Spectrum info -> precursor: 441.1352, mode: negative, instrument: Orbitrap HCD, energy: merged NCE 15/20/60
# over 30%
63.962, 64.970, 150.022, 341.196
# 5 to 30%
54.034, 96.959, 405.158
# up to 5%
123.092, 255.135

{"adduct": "[M+Cl]-", "formula": "C19H26N4O4S", "smiles": "CCCc1cc(C(=O)Nc2ccc(CS(=O)(=O)N3CCOCC3)cc2)n(C)n1"}
